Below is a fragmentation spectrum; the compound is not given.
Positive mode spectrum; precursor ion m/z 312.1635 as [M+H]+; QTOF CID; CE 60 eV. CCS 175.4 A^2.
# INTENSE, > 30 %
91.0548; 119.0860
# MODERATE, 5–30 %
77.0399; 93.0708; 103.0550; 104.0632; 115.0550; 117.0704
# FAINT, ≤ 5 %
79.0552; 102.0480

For [M+H]+ the neutral molecule weighs 312.1635 - 1.0073 = 311.1562.
Accurate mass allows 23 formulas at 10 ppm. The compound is C16H25NO3S (+2.3 ppm, 5 rings plus double bonds).
Consistent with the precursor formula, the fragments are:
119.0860 C9H11+, loss of C7H15NO3S
104.0632 C8H8+, loss of C8H18NO3S
103.0550 C8H7+, loss of C8H19NO3S
91.0548 C7H7+, loss of C9H19NO3S; benzyl/tropylium
77.0399 C6H5+, loss of C10H21NO3S; phenyl
Cleaved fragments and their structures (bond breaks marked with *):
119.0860 *Cc1cc(C)cc(C)c1
104.0632 *c1cc(C)cc(C)c1
103.0550 *c1cc(C)cc(C)c1
The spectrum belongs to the C16H25NO3S compound Cc1cc(C)cc(CN(C)CC2(O)CCS(=O)(=O)CC2)c1.
